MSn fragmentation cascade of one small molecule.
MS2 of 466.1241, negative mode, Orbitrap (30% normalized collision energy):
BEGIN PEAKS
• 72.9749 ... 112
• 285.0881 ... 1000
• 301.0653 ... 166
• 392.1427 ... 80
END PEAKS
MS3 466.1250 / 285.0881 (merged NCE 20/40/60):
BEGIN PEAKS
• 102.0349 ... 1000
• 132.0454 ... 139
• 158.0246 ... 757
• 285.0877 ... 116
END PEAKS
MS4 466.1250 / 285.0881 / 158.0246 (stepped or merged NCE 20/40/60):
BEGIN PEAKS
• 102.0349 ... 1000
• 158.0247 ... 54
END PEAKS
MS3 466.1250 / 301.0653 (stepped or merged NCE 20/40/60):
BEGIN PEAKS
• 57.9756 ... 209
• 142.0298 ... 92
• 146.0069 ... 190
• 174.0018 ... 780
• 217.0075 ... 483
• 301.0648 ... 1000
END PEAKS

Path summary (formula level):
C24H21FN3O4S-, minus C9H8FNO gives C15H13N2O3S-
{"adduct": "[M-H]-", "formula": "C24H22FN3O4S", "smiles": "O=C(CSc1nc2c(oc3ccccc32)c(=O)n1CC1CCCO1)NCc1ccc(F)cc1"}
